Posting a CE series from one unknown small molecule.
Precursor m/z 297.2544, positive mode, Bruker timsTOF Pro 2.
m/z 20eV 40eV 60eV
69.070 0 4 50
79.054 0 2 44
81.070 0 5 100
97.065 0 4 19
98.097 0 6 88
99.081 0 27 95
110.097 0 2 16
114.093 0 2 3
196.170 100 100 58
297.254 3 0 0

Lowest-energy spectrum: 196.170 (C12H22NO+) on top. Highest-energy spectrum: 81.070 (C6H9+) on top.
{"adduct": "[M+H]+", "fragments": "196.170 C12H22NO+, 110.097 C7H12N+, 99.081 C6H11O+, 98.097 C6H12N+, 97.065 C6H9O+, 81.070 C6H9+, 79.054 C6H7+, 69.070 C5H9+", "formula": "C17H32N2O2", "smiles": "C1CCCC(NCC2CCOCC2)(C(=O)N(CC)CC)C1"}
